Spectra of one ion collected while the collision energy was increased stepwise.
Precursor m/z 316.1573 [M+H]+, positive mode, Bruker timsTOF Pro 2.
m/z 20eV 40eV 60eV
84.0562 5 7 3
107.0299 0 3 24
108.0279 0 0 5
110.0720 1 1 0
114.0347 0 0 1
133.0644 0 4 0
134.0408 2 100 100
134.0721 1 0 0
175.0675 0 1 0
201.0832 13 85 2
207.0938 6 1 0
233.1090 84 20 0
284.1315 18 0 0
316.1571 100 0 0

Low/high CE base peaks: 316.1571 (C16H19FN5O+) / 134.0408 (C8H5FN+).
Q: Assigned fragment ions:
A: 284.1315 C15H15FN5+, 233.1090 C13H14FN2O+, 201.0832 C12H10FN2+, 134.0408 C8H5FN+, 107.0299 C7H4F+
Q: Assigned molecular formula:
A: C16H18FN5O
Q: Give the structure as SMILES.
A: COC1CC(c2nc(C)n[nH]2)N(Cc2ccc(C#N)c(F)c2)C1
